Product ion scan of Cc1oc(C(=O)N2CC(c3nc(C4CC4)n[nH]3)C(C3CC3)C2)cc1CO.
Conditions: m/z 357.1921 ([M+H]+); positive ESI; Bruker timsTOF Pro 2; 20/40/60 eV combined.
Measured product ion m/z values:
Ion m/z    intensity  assignment
121.0290   37         C7H5O2+
139.0397   90         C7H7O3+
188.1188   15         C11H14N3+
202.1347   15         C12H16N3+
216.1141   12         C12H14N3O+
245.1406   74         C13H17N4O+
339.1831   20         C19H23N4O2+
357.1926   100        C19H25N4O3+
CCS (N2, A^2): 190.7
